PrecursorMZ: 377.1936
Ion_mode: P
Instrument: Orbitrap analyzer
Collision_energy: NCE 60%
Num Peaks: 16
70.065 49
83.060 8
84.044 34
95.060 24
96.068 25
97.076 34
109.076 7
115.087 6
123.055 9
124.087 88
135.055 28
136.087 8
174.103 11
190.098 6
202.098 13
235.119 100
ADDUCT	[M+H]+
NEUTRAL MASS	376.1859
DIAGNOSTIC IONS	70.065 = pyrrolinium (proline/pyrrolidine immonium)
FORMULA	C17H24N6O4
RDBE	9
GROUPS	amide, lactam, pyrrolidine, imidazole
SMILES	C(=O)(C(Cc1cncn1C)NC(=O)C1CCC(=O)N1)N1CCCC1C(N)=O
